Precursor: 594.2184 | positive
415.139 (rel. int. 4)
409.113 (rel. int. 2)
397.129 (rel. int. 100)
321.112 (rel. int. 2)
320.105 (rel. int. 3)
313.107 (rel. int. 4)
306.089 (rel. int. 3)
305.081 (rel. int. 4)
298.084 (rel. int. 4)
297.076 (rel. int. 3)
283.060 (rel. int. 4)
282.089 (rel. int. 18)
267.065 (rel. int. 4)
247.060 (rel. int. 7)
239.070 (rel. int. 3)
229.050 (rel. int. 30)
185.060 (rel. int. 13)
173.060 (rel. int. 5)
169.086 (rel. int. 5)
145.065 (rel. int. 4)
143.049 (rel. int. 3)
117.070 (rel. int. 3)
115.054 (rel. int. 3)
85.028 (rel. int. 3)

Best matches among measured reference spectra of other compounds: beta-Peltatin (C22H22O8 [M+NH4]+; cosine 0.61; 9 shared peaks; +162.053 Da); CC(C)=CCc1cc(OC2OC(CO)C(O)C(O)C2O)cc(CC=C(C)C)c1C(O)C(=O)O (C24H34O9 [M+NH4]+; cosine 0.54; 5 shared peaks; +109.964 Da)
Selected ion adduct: [M+NH4]+
Determine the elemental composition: C28H32O13
Precursor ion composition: C28H36NO13+
Major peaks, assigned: 397.129 C22H21O7+; 282.089 C17H14O4+; 229.050 C13H9O4+
Compound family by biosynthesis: Shikimates and Phenylpropanoids / Lignans / Arylnaphthalene and aryltetralin lignans
What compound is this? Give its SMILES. COc1cc(C2c3cc4c(cc3C(OC3OC(CO)C(O)C(O)C3O)C3COC(=O)C23)OCO4)cc(OC)c1OC
Compound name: Podophyllotoxin 4-O-glucoside
List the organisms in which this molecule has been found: Sinopodophyllum hexandrum, Linum flavum, among others
MS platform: Orbitrap ID-X
CE: NCE 15/20/60 merged
